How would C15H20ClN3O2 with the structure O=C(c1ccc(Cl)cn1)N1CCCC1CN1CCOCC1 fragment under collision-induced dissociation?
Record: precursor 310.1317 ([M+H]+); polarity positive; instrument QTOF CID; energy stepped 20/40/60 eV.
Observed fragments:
peak_mz: 76.019 111.995 139.990 169.017 223.064 310.132
rel_int: 0.07 1.00 0.40 0.05 0.92 0.64
ion: [C5H2N+] [C5H3ClN+] [C6H3ClNO+] [C7H6ClN2O+] [C11H12ClN2O+] [C15H21ClN3O2+]
Ion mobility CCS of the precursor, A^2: 171.5
